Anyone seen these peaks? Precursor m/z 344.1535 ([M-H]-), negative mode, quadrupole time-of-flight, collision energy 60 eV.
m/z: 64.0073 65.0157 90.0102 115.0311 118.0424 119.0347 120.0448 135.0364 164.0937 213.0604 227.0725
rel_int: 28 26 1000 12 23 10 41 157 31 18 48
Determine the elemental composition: C17H20FN5O2. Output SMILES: COCCC(=O)NCCCc1nn(-c2ccc(F)cc2)c(N)c1C#N.
